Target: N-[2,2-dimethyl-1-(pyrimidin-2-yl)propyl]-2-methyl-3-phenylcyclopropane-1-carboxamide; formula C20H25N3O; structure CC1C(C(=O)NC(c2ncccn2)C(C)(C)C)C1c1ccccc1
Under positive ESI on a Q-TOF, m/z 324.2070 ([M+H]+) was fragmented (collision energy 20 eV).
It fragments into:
131.0859 [0.07] <C10H11+>,
141.0702 [0.04] <C11H9+>,
144.0574 [0.03],
149.1076 [0.12] <C9H13N2+>,
159.0807 [0.65] <C11H11O+>,
166.1344 [1.00] <C9H16N3+>,
250.1342 [0.07] <C16H16N3+>,
324.2073 [0.29] <C20H26N3O+>
Collision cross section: 185.4
